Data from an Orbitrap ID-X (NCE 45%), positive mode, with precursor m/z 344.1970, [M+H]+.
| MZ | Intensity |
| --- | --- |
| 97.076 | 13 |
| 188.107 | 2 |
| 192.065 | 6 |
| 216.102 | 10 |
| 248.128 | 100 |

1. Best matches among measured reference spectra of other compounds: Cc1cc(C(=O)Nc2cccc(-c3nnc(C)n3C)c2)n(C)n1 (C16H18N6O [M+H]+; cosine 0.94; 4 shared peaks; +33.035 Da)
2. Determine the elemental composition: C19H25N3O3
3. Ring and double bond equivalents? 9
4. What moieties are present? ester; ketone; methoxy; pyrazole
5. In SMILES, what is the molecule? COC(=O)C1=C(C)NC2=C(C(=O)CC(C)(C)C2)C1c1cnn(C)c1C
